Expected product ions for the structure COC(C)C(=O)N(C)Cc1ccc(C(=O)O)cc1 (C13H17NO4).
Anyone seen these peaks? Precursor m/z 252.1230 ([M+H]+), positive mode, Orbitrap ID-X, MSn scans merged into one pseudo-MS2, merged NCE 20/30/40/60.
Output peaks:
{"ms2": [[51.023, 0.11], [53.039, 0.05], [55.018, 0.07, "C3H3O+"], [59.049, 0.30, "C3H7O+"], [65.039, 0.05], [77.038, 0.29, "C6H5+"], [79.054, 0.12, "C6H7+"], [95.049, 0.33, "C6H7O+"], [105.070, 0.05, "C8H9+"], [107.049, 0.89, "C7H7O+"], [135.044, 1.00, "C8H7O2+"], [149.060, 0.05, "C9H9O2+"], [166.086, 0.15, "C9H12NO2+"], [192.102, 0.06, "C11H14NO2+"], [252.123, 0.08, "C13H18NO4+"]]}
